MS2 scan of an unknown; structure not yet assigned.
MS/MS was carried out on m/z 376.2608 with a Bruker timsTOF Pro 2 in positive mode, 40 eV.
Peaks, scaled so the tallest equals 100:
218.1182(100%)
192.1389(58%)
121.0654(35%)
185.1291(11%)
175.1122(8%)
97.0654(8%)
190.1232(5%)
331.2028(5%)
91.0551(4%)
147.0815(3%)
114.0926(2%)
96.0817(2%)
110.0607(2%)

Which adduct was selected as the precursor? [M+H]+. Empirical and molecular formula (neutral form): C21H33N3O3. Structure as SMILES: C1CCN(C(=O)NCC2(N(C)C)CCOCC2)C1Cc1ccccc1OC.
